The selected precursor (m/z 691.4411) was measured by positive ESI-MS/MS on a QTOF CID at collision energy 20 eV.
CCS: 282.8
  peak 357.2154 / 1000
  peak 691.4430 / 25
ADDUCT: [2M+Na]+
FORMULA: C19H30N2O3
FRAGMENTS: 357.2154 C19H30N2NaO3+
